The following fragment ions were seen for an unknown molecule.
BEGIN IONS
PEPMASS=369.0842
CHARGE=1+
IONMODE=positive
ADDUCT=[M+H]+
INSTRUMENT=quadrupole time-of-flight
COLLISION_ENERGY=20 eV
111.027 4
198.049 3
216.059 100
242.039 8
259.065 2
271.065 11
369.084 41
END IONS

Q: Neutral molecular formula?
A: C17H18ClFN2O2S
Q: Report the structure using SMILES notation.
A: C1COC(c2ccc(F)c(Cl)c2)CN1C(=O)NCCc1cccs1
